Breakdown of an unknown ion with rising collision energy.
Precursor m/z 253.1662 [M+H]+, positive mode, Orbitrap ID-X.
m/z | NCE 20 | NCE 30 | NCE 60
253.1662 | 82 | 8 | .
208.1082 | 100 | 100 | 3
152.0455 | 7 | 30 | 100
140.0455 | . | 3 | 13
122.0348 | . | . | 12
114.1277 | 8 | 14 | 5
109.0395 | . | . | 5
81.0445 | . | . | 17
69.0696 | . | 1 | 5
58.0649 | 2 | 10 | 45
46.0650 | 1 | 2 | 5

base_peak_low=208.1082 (C10H14N3O2+); base_peak_high=152.0455 (C6H6N3O2+)
Fragment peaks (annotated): 208.1082 C10H14N3O2+, 152.0455 C6H6N3O2+, 140.0455 C5H6N3O2+, 122.0348 C5H4N3O+, 114.1277 C7H16N+, 81.0445 C4H5N2+, 58.0649 C3H8N+
Write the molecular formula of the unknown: C12H20N4O2
Structure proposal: N(CC(C)(C)CN(C)C)c1ncc(C(=O)O)cn1
